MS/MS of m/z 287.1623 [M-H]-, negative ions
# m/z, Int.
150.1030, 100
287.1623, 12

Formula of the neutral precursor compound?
C14H20N6O
Putative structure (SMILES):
CCn1cc(CC(=O)N2CCCC(c3ncc[nH]3)C2)nn1
Which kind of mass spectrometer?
Orbitrap ID-X
Collision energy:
20% (normalized)
